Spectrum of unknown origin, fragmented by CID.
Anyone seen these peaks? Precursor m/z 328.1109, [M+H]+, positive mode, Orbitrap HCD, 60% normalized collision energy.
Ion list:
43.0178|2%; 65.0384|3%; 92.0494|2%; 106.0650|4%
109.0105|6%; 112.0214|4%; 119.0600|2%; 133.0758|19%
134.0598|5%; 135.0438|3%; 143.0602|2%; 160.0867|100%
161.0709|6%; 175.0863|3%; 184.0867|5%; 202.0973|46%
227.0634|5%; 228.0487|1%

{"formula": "C17H17N3O2S", "groups": "amide, benzene ring, thiophene", "smiles": "CC(=O)Nc1ccc(C2=NN(C(C)=O)C(c3cccs3)C2)cc1"}
